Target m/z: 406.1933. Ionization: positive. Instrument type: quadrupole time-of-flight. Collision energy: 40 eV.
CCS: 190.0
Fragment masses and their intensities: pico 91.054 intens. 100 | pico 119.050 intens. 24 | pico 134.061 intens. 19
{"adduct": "[M+H]+", "neutral_mass": "405.1853", "fragments": "119.050 C8H7O+; 91.054 C7H7+", "diagnostic_ions": "91.054 = benzyl/tropylium", "formula": "C24H24FN3O2", "groups": "amide, urea, benzene ring, aryl fluoride", "smiles": "NC(=O)c1cccc(CN(Cc2ccccc2)C(=O)NCCc2ccc(F)cc2)c1"}
